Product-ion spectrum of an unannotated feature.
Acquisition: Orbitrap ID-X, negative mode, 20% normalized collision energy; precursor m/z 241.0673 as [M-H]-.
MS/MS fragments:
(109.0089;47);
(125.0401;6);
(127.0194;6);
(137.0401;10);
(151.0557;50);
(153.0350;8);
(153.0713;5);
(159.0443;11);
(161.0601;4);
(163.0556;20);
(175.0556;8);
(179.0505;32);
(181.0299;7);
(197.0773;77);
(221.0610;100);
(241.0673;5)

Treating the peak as [M-H]- leaves a neutral of 241.0673 + 1.0073 = 242.0746 Da.
Candidates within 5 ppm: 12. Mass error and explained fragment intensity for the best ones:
C7H13ClF2N4O -0.1 ppm, 28%
C6H13F2N4O2P +0.7 ppm, 41%
C15H11FO2 +1.1 ppm, 53%
C5H9F3N6O2 +2.8 ppm, 52%
C12H12F2O3 -3.6 ppm, 100%
The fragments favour C12H12F2O3 (-3.6 ppm; RDBE 6).
So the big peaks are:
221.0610 C12H10FO3-, loss of hydrogen fluoride (FH)
197.0773 C11H11F2O-, loss of carbon dioxide (CO2)
179.0505 C10H8FO2-, loss of C2H3FO
175.0556 C11H8FO-, loss of CH3FO2
163.0556 C10H8FO-, loss of C2H3FO2
161.0601 C10H9O2-, loss of C2H2F2O
159.0443 C10H7O2-, loss of C2H4F2O
Each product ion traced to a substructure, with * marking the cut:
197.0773 *C1(c2ccc(F)cc2F)CCOCC1
Match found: C12H12F2O3 / O=C(O)C1(c2ccc(F)cc2F)CCOCC1
